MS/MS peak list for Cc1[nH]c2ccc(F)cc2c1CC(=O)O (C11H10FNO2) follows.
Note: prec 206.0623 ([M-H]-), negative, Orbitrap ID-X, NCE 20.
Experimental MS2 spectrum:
#m/z | INTENSITY | annotation
147.0487 | 14 | C9H6FN-
160.0566 | 7 | C10H7FN-
162.0722 | 100 | C10H9FN-
179.0387 | 3 | 
206.0622 | 4 | C11H9FNO2-
